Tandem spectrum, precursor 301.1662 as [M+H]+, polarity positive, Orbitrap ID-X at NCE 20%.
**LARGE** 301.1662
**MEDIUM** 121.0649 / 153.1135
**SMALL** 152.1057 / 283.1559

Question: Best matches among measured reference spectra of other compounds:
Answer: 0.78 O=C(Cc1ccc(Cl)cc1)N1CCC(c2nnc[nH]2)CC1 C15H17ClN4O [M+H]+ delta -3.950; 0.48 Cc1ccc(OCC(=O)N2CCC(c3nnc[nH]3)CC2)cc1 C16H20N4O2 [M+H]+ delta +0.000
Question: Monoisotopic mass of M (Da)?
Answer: 300.1586
Question: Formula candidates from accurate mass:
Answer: C16H20N4O2 (+1.0 ppm), C12H25FO7 (+1.6 ppm), C11H21ClN8 (+3.8 ppm); 12 CHNOPSFCl formulas within 5 ppm
Question: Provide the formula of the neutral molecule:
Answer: C16H20N4O2
Question: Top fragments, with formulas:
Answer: 283.1559 C16H19N4O+, 153.1135 C7H13N4+, 121.0649 C8H9O+
Question: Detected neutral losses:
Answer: H2O (water) to 283.1559
Question: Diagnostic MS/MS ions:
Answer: 121.0649 = methoxybenzyl
Question: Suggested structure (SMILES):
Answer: COc1ccc(CC(=O)NCc2ccnc(N(C)C)n2)cc1
